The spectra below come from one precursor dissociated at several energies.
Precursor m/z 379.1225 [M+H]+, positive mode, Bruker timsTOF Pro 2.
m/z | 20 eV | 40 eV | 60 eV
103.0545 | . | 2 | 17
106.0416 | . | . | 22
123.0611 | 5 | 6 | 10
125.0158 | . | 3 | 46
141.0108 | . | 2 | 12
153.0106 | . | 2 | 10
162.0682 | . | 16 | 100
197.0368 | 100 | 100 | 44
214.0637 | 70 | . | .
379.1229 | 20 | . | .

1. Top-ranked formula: C19H20ClFN2O3
2. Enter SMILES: O=C(NCCc1ccc(F)cc1)NCCc1cc(Cl)c2c(c1)OCCO2
